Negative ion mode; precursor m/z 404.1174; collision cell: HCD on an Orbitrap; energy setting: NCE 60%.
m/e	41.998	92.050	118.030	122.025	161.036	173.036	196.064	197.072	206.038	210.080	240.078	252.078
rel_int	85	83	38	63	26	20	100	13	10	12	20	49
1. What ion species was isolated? [M-H]-
2. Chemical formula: C23H20ClN3O2
3. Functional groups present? amide; benzene ring; pyridine; aryl chloride
4. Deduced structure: O=C(NCC1(c2ccc(Cl)cc2)CC1)c1ccc(NC(=O)c2ccncc2)cc1
